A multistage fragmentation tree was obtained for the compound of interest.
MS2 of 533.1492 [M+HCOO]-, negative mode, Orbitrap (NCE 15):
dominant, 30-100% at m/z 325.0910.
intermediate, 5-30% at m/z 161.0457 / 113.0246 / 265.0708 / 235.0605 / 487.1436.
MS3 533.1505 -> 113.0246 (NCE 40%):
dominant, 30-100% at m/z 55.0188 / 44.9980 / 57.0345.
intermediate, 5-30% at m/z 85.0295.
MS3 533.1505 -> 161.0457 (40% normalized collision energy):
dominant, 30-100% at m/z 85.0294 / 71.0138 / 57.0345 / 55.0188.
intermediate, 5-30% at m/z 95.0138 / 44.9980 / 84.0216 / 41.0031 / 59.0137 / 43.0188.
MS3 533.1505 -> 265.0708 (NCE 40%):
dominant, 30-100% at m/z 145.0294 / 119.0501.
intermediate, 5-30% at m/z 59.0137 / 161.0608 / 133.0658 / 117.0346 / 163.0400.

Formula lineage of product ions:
C22H29O15- -(C17H24O12)-> C5H5O3-
C22H29O15- -(C16H20O10)-> C6H9O5-
C22H29O15- -(C9H16O9)-> C13H13O6-
Deduce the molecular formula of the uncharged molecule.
C21H28O13
Any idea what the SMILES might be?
O=C(C=Cc1ccc(O)cc1)OCC1OC(O)C(OC2OC(CO)C(O)C(O)C2O)C(O)C1O
